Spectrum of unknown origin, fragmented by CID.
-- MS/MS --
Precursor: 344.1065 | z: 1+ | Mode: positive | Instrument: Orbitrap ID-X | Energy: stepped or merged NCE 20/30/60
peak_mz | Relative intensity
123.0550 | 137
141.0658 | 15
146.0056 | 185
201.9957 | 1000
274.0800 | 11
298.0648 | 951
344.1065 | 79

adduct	[M+H]+
formula	C17H17N3O3S
smiles	CCOC(=O)c1c(NC(=O)c2c(C)cnn2C)sc2ccccc12
